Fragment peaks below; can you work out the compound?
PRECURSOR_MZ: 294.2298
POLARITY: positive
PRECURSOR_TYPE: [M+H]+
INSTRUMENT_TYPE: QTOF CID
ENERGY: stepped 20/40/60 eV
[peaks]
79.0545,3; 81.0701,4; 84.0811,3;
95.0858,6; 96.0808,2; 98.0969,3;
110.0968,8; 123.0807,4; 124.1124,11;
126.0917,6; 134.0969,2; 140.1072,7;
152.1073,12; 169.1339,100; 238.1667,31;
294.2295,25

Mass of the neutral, [M+H]+ basis: 294.2298 - 1.0073 = 293.2225 Da
Within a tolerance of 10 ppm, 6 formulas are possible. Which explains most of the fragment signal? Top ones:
C12H28FN5O2 -0.6 ppm, 3%
C13H32N3O2P -2.4 ppm, 3%
C15H27N5O +3.3 ppm, 100%
Fragment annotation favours C15H27N5O, with a +3.3 ppm error and RDBE of 5.
Can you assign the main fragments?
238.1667 C11H20N5O+, loss of butene (C4H8)
169.1339 C9H17N2O+, loss of C6H11N3
152.1073 C9H14NO+, loss of C6H14N4
140.1072 C8H14NO+, loss of C7H14N4
126.0917 C7H12NO+, loss of C8H16N4
124.1124 C8H14N+, loss of C7H14N4O
123.0807 C8H11O+, loss of C7H17N5
110.0968 C7H12N+, loss of C8H16N4O
95.0858 C7H11+, loss of C8H17N5O
Candidate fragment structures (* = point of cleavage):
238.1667 *n1ncnc1CN1CCCC(CC(N)=O)CC1
169.1339 *CN1CCCC(CC(N)=O)CC1
152.1073 *CN1CCCC(CC(*)=O)CC1
124.1124 *CC1CCCN(C*)CC1
Confirmed: CC(C)(C)n1ncnc1CN1CCCC(CC(N)=O)CC1 (C15H27N5O).
